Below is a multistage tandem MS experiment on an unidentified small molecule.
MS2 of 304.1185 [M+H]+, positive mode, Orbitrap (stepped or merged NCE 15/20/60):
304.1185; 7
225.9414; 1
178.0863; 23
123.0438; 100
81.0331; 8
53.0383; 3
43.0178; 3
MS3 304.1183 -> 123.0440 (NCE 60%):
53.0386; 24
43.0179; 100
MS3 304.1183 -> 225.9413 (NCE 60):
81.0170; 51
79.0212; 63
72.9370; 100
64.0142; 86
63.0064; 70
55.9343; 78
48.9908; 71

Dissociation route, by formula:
C16H18NO5+ -(C9H11NO3)-> C7H7O2+
formula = C16H17NO5
smiles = Cc1cc(C(=O)N2CC(Oc3cc(C)oc(=O)c3)C2)c(C)o1
